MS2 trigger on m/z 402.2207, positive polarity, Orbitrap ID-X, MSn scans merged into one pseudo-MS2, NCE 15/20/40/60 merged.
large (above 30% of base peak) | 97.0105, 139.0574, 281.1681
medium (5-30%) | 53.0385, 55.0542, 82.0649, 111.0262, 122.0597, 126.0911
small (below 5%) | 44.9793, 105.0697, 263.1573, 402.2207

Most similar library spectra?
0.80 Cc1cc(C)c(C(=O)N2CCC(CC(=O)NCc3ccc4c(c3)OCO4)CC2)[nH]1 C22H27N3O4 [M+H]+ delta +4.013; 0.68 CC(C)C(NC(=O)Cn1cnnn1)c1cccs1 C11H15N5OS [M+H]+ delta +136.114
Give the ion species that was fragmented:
[M+H]+
Candidate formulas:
C22H31N3O2S (-0.7 ppm), C13H33FN7O2PS (-1.0 ppm), C19H29F2N3O4 (+2.0 ppm), C17H34F3N3S2 (-3.0 ppm); 38 CHNOPSFCl formulas within 5 ppm
Identify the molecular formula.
C22H31N3O2S
Any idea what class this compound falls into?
N-acylpiperidines
Which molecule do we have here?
2-[1-(3,5-DIMETHYL-1H-PYRROLE-2-CARBONYL)PIPERIDIN-4-YL]-N-[2-METHYL-1-(THIOPHEN-2-YL)PROPYL]ACETAMIDE
Any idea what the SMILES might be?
Cc1cc(C)c(C(=O)N2CCC(CC(=O)NC(c3cccs3)C(C)C)CC2)[nH]1
